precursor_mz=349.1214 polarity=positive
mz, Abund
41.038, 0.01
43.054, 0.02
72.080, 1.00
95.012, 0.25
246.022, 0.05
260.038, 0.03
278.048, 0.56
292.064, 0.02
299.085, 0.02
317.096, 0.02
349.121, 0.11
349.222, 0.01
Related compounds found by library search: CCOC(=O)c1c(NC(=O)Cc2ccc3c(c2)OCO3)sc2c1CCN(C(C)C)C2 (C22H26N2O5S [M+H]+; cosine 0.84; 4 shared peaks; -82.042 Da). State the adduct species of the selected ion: [M+H]+. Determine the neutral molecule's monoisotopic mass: 348.1144. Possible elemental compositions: C17H20N2O4S (-0.7 ppm), C15H14F2N6O2 (-1.5 ppm), C14H18F2N2O6 (+2.4 ppm); 49 CHNOPSFCl formulas within 5 ppm. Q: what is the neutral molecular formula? C17H20N2O4S. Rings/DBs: 9. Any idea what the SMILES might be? COC(=O)c1c(NC(=O)c2ccco2)sc2c1CCN(C(C)C)C2. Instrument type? Orbitrap ID-X. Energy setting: merged NCE 20/30/60.
